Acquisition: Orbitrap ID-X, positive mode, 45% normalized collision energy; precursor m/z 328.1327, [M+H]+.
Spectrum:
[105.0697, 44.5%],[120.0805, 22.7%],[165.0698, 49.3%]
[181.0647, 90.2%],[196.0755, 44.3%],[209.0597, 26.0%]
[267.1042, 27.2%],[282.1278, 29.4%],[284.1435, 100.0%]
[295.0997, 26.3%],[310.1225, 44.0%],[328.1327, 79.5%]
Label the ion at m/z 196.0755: C13H10NO+. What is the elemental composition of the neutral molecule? C22H17NO2. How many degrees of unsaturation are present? 15. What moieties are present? benzene ring. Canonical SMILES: Cc1ccc(-n2c(=O)c3ccccc3c3ccccc3c2=O)c(C)c1.
